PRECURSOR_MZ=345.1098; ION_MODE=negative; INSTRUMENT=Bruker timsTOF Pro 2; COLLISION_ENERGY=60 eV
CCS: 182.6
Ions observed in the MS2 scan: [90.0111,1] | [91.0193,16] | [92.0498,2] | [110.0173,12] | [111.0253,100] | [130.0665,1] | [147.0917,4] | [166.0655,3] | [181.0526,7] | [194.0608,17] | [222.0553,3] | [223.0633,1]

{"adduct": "[M-H]-", "formula": "C18H19FN2O2S", "groups": "amide; phenol; tertiary amine; thioether; benzene ring; aryl fluoride", "smiles": "O=C(Nc1ccccc1CN1CCSCC1)c1ccc(O)cc1F"}
